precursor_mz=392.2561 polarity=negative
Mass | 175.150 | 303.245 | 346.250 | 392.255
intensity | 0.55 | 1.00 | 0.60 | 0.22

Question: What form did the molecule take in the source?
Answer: [M+HCOO]-
Question: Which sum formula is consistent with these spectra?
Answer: C20H33N3O2
Question: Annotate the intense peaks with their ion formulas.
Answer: 346.250 C20H32N3O2-; 303.245 C19H31N2O-; 175.150 C13H19-
Question: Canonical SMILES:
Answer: Cc1cc(C(C)(C)C)cc(C)c1CCNC(=O)C(NC(N)=O)C(C)C
Question: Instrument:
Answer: Bruker timsTOF Pro 2
Question: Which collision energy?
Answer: stepped 20/40/60 eV
Question: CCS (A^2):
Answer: 206.7
